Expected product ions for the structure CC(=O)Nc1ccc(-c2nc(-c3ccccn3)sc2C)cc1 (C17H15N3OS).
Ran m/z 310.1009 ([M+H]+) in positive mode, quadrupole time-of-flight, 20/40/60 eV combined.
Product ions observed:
120.0812 36
130.0655 213
131.0733 350
132.0720 52
149.0298 279
164.0534 201
165.0493 40
267.0824 37
268.0904 68 C15H14N3S+
310.1017 999 C17H16N3OS+
Ion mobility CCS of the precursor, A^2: 175.5
